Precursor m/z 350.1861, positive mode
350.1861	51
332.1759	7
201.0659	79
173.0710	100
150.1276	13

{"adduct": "[M+H]+", "formula": "C21H23N3O2", "fragments": "201.0659 C11H9N2O2+, 173.0710 C10H9N2O+, 150.1276 C10H16N+", "rdbe": "12", "smiles": "CCCCc1ccc(NC(=O)Cc2nn(C)c(=O)c3ccccc23)cc1", "instrument": "Orbitrap ID-X", "collision_energy": "NCE 20%"}
